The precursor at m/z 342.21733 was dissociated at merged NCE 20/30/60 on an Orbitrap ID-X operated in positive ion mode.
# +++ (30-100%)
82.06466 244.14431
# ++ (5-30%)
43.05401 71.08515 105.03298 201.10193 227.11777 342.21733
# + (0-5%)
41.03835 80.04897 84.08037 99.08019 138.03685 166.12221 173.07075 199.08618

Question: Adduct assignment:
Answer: [M+H]+
Question: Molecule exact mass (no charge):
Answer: 341.2103
Question: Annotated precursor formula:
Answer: C20H28N3O2+
Question: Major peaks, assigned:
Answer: 244.14431 C14H18N3O+; 227.11777 C14H15N2O+; 201.10193 C12H13N2O+; 105.03298 C7H5O+; 82.06466 C5H8N+; 71.08515 C5H11+; 43.05401 C3H7+; 41.03835 C3H5+
Question: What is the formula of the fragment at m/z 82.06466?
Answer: C5H8N+
Question: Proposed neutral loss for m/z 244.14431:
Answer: C6H10O
Question: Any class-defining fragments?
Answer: 84.08037 = tetrahydropyridinium (piperidine type)
Question: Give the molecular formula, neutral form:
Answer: C20H27N3O2
Question: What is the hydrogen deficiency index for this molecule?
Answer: 9
Question: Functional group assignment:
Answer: amide, benzene ring, piperidine
Question: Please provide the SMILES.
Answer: c1ccccc1-c1nnc(CC2CCN(C(=O)C(CC)CC)CC2)o1
